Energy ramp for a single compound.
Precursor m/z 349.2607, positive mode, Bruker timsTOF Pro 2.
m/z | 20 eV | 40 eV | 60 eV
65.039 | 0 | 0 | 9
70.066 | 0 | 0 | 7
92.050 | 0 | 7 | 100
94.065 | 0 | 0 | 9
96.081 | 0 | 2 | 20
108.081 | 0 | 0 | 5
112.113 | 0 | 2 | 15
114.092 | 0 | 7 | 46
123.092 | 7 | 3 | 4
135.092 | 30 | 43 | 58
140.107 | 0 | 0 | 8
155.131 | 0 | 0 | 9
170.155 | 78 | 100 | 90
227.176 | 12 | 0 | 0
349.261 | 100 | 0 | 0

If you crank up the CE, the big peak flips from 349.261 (C19H33N4O2+) to 92.050 (C6H6N+).
{"adduct": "[M+H]+", "fragments": "227.176 C12H23N2O2+, 170.155 C10H20NO+, 135.092 C8H11N2+, 114.092 C6H12NO+, 112.113 C7H14N+, 96.081 C6H10N+, 92.050 C6H6N+", "formula": "C19H32N4O2", "smiles": "CC1CN(C(C(=O)NCc2cccnc2N(C)C)C(C)C)CC(C)O1", "name": "N-{[2-(dimethylamino)pyridin-3-yl]methyl}-2-(2,6-dimethylmorpholin-4-yl)-3-methylbutanamide"}
